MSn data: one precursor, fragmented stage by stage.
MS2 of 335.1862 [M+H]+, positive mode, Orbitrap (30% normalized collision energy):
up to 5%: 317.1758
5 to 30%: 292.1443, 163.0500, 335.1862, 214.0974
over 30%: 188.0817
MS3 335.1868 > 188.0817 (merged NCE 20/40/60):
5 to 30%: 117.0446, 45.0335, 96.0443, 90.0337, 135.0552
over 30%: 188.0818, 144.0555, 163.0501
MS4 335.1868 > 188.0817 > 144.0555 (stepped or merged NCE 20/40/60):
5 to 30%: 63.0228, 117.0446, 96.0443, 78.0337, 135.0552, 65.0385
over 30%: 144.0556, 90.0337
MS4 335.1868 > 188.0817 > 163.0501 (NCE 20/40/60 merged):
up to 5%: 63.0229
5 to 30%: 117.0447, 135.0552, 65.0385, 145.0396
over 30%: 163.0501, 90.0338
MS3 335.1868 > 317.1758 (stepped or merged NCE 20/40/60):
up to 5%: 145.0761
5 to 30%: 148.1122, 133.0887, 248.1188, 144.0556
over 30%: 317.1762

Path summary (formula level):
C20H23N4O+ -(C10H13N)-> C10H10N3O+ -(C2H4O)-> C8H6N3+
C20H23N4O+ -(H2O)-> C20H21N4+
Provide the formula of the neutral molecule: C20H22N4O. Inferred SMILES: C1CN(c2cc(C)ccc2C)CCN1C(=O)c1cn2ccccc2n1. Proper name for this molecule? 1-(2,5-DIMETHYLPHENYL)-4-{IMIDAZO[1,2-A]PYRIDINE-2-CARBONYL}PIPERAZINE.
